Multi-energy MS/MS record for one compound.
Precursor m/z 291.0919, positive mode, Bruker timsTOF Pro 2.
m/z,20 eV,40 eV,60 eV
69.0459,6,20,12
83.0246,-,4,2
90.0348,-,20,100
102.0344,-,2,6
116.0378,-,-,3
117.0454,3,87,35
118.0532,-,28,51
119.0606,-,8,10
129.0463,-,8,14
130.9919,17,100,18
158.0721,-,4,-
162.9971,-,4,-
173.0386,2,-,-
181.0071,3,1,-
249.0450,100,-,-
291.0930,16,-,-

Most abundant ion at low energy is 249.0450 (C10H9N4O2S+); at high energy it is 90.0348 (C6H4N+).
- What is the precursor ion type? [M+H]+
- What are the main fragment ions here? 249.0450 C10H9N4O2S+, 130.9919 C3H3N2O2S+, 119.0606 C7H7N2+, 118.0532 C7H6N2+, 117.0454 C7H5N2+, 90.0348 C6H4N+, 69.0459 C3H5N2+
- What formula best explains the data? C13H14N4O2S
- What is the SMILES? CC(C)n1cc(S(=O)(=O)Nc2ccccc2C#N)cn1
